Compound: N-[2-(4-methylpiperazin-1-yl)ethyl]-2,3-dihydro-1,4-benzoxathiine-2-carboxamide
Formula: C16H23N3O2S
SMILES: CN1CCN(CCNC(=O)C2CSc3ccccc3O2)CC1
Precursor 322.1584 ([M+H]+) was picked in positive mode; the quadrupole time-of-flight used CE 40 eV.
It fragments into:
# large
98.061 [C5H8NO+]
# medium
101.108 [C5H13N2+]	151.022 [C8H7OS+]	222.059 [C11H12NO2S+]	198.161 [C10H20N3O+]
# small
127.123 [C7H15N2+]
CCS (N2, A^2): 172.5
